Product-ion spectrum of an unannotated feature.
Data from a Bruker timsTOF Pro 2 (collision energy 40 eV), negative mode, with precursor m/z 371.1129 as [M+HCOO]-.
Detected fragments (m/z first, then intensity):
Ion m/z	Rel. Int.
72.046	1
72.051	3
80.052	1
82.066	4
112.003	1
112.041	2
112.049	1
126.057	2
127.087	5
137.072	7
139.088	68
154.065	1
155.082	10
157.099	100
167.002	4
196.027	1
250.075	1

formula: C14H19ClN4O3
smiles: CNC(=O)CC1CN(C(=O)NCc2ccncc2Cl)CC1O
